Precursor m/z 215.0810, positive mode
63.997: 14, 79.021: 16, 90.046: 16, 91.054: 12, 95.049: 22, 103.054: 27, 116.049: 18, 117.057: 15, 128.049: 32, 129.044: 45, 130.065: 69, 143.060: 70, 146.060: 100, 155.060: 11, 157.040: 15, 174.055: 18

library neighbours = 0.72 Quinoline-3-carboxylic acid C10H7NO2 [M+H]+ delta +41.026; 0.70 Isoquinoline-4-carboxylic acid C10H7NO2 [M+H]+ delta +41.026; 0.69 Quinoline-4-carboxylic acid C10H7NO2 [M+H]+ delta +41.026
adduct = [M+H-H2O]+
formula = C12H12N2O3
rdbe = 8
smiles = COc1ccc(C)cc1-n1ccc(C(=O)O)n1
instrument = Orbitrap ID-X
collision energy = NCE 60%
